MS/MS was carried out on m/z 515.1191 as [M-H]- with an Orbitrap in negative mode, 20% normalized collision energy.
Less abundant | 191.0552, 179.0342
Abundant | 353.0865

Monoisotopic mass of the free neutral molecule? 516.1268
Give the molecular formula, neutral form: C25H24O12
Identify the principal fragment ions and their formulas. 353.0865 C16H17O9-; 191.0552 C7H11O6-; 179.0342 C9H7O4-
Please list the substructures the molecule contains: carboxylic acid; ester; phenol; alcohol; benzene ring
State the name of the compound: Dicaffeoylquinic acid
Inferred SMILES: O=C(C=Cc1ccc(O)c(O)c1)OC1CC(O)(C(=O)O)CC(OC(=O)C=Cc2ccc(O)c(O)c2)C1O
Natural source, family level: Asteraceae
